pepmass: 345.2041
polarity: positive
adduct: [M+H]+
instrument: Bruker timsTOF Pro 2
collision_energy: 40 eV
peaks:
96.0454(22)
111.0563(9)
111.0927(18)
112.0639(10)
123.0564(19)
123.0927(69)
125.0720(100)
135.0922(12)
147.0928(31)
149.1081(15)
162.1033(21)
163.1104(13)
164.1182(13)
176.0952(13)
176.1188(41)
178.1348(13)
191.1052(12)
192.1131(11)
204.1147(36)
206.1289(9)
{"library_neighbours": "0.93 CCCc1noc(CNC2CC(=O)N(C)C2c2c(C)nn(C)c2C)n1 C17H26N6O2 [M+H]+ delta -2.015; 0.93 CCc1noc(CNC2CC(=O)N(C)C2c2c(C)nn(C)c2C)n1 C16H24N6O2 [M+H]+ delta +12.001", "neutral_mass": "344.1961", "formula": "C17H24N6O2", "fragments": "204.1147 C11H14N3O+; 176.1188 C10H14N3+; 147.0928 C9H11N2+; 125.0720 C6H9N2O+; 123.0927 C7H11N2+", "groups": "lactam, secondary amine, pyrazole", "smiles": "CN1C(=O)CC(NCc2nc(C3CC3)no2)C1c1c(C)nn(C)c1C"}
